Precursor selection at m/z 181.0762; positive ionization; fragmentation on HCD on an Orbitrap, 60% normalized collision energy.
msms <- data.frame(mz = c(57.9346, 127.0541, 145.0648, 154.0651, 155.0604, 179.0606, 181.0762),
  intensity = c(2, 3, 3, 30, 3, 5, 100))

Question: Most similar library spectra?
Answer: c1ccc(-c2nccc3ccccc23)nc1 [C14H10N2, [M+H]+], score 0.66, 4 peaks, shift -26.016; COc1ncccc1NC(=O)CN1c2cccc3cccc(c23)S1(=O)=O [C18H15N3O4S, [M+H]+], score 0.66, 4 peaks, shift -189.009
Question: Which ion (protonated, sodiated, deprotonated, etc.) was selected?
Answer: [M+H]+
Question: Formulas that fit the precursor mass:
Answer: C12H8N2 (+1.0 ppm)
Question: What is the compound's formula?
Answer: C12H8N2
Question: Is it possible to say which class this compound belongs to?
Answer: Organoheterocyclic compounds > Phenanthrolines
Question: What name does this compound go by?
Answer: 1,10-phenanthroline
Question: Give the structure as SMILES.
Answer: c1cnc2c(c1)ccc1cccnc12
